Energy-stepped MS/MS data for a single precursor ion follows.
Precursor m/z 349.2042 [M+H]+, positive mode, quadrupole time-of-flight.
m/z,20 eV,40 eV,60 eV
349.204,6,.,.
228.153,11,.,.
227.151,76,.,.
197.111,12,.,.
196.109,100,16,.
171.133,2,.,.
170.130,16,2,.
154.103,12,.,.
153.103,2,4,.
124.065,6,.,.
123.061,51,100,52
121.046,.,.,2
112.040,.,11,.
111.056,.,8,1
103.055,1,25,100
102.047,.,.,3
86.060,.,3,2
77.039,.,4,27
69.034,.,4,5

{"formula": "C18H25FN4O2", "name": "1-[1-(2-fluorophenyl)ethyl]-1-methyl-3-{3-[3-(propan-2-yl)-1,2,4-oxadiazol-5-yl]propyl}urea", "smiles": "o1nc(C(C)C)nc1CCCNC(=O)N(C)C(C)c1ccccc1F"}
